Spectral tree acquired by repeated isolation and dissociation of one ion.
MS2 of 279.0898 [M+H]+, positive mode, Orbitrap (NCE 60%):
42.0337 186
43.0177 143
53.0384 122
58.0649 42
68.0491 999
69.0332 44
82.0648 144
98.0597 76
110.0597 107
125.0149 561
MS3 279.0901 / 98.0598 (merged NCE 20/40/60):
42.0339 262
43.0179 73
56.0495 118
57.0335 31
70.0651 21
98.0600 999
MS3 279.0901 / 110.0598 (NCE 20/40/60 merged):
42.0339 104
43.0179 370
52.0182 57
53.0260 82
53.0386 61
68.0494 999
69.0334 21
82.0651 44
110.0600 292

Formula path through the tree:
C14H16ClN2O2+, minus C9H8ClNO gives C5H8NO+
C14H16ClN2O2+, minus C8H8ClNO gives C6H8NO+
Empirical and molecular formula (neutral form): C14H15ClN2O2. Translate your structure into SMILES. Cc1noc(C)c1CNC(=O)Cc1cccc(Cl)c1.
